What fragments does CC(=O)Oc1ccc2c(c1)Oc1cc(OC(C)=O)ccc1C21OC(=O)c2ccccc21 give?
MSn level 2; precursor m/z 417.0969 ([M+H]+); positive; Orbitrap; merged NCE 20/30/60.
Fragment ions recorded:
287.0704|30 (C19H11O3+); 289.0860|20 (C19H13O3+); 333.0757|1000 (C20H13O5+); 375.0863|282 (C22H15O6+); 417.0973|32 (C24H17O7+)
